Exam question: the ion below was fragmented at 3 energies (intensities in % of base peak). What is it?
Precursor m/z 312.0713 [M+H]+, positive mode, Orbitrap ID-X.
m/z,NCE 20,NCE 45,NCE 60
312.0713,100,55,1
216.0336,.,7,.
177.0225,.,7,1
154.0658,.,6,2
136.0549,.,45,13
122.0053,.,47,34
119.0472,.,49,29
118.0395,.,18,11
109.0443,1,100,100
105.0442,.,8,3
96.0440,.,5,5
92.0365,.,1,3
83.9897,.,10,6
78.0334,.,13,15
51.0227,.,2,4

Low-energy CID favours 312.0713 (C15H11FN5S+), whereas high-energy CID favours 109.0443 (C7H6F+).
1. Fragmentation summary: 109.0443 C7H6F+; 78.0334 C5H4N+
2. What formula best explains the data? C15H10FN5S
3. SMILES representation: Fc1ccccc1Cc1nnc2sc(-c3cccnc3)nn12
